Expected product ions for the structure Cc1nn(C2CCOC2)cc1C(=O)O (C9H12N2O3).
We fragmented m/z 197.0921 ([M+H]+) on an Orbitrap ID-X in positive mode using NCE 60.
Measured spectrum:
Dominant, above 30% of base peak: 41.0385 [C3H5+] 43.0541 [C3H7+] 83.0602 [C4H7N2+]
Intermediate, 5-30%: 71.0489 [C4H7O+] 42.0338 56.0493 127.0501 [C5H7N2O2+] 86.0034 109.0395 [C5H5N2O+]
Minor, below 5%: 76.9980 53.0384 [C4H5+] 104.0144
